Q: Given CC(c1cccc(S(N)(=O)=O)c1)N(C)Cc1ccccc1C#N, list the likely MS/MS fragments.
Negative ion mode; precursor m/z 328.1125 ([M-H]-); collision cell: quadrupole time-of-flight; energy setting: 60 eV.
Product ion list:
[78.973, 3] "HNO2S-"; [79.982, 13] "H2NO2S-"; [117.046, 13]; [118.067, 52] "C8H8N-"; [119.052, 3]; [133.078, 12] "C8H9N2-"; [155.006, 4] "C6H5NO2S-"; [181.007, 7]; [182.029, 100] "C8H8NO2S-"; [197.038, 11] "C8H9N2O2S-"
CCS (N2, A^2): 178.2
